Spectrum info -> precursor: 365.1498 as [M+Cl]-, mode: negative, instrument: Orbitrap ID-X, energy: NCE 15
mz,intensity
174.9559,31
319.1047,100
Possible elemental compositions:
C16H22N6O2 (-0.1 ppm), C21H24F2O (+2.7 ppm), C15H26F4O3 (-4.3 ppm); 16 CHNOPSFCl formulas within 5 ppm
Molecular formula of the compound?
C16H22N6O2
